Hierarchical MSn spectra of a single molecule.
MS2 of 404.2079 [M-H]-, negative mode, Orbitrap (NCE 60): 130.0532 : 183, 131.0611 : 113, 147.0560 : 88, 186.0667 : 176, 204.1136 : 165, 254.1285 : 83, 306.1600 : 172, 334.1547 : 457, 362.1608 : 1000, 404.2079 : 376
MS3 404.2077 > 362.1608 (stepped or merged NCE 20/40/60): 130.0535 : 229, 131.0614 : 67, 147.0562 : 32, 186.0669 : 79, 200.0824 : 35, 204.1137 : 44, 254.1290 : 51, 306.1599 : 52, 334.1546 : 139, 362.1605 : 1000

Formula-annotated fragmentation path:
C23H26N5O2- -(C3H6)-> C20H20N5O2-
Q: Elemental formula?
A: C23H27N5O2
Q: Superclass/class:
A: N-acylpiperidines
Q: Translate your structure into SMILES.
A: Cc1nc2ccc(C(=O)N3CCC4(CC3)CC(=O)c3c(cnn3C(C)C)C4)cc2[nH]1
